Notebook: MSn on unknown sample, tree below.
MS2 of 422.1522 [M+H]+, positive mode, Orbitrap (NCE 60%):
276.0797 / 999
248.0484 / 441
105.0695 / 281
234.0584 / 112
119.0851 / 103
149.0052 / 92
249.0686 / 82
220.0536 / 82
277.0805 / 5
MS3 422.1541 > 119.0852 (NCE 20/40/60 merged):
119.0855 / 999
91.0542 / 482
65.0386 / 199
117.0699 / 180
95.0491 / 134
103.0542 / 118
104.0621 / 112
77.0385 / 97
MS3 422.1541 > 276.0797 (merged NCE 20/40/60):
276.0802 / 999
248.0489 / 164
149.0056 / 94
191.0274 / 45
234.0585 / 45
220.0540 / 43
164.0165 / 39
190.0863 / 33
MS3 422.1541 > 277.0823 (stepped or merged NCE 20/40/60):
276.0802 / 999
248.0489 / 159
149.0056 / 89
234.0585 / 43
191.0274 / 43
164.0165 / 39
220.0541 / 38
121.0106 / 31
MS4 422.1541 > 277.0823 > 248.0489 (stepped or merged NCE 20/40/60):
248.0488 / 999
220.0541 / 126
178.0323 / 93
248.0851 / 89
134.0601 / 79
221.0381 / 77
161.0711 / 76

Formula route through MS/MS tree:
C23H24N3O3S+ -(C14H13N3O3S)-> C9H11+
C23H24N3O3S+ -(C10H10O)-> C13H14N3O2S+
Predicted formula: C23H23N3O3S
Structural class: Organoheterocyclic compounds > Benzoxazines > Benzoxazinones
What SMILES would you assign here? CCN1C(=O)COc2ccc(-c3csc(NC(=O)CCc4ccc(C)cc4)n3)cc21
